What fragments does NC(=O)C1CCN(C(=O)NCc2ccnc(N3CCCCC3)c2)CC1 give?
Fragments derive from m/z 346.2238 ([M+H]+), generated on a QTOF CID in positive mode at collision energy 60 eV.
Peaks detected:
[84.081,6] (C5H10N+); [108.069,5] (C6H8N2+); [112.077,6] (C6H10NO+); [120.069,6] (C7H8N2+); [133.040,13] (C7H5N2O+); [145.077,4] (C9H9N2+); [150.067,22] (C7H8N3O+); [162.067,100] (C8H8N3O+); [176.131,7] (C11H16N2+); [188.083,37] (C10H10N3O+); [216.113,67] (C12H14N3O+); [218.129,91] (C12H16N3O+)
